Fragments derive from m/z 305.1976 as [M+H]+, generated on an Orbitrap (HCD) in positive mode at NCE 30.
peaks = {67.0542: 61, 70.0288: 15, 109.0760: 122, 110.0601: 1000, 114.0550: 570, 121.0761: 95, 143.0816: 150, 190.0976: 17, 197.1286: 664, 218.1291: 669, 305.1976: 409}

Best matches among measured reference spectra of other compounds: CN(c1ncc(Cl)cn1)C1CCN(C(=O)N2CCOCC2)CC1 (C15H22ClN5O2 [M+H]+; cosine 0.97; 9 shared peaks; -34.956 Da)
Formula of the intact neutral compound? C16H24N4O2
Can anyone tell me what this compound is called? N-methyl-N-[1-(morpholine-4-carbonyl)piperidin-4-yl]pyridin-2-amine
Give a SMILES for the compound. N1(C(=O)N2CCOCC2)CCC(N(C)c2ccccn2)CC1
